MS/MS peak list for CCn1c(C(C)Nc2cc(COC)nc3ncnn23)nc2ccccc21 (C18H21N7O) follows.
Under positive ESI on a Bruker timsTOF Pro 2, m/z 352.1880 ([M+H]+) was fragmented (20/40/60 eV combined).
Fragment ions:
strong: m/z 145.0771 [C9H9N2+] / 173.1083 [C11H13N2+]
medium: m/z 92.0503 / 158.0847 [C10H10N2+] / 180.0887 [C7H10N5O+] / 352.1882 [C18H22N7O+]
weak: m/z 119.0615 [C7H7N2+] / 132.0690 [C8H8N2+] / 157.0775 [C10H9N2+]
Ion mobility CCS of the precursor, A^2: 189.2
